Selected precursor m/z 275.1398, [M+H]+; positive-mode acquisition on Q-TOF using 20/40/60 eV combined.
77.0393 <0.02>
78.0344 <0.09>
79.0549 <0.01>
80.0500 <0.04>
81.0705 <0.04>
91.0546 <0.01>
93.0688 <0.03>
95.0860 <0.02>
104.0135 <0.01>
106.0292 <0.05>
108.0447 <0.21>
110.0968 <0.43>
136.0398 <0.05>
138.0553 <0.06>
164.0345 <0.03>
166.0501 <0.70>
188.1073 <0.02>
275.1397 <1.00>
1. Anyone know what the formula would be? C15H18N2O3
2. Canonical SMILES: COC(=O)c1cncc(C(=O)N2CC3CCCC3C2)c1
